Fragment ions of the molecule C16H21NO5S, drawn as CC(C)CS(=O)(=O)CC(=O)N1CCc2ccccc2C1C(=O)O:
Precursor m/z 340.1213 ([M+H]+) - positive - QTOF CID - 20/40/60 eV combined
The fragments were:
294.121 32%
265.050 16%
221.991 15%
213.056 18%
132.081 100%
94.069 2%
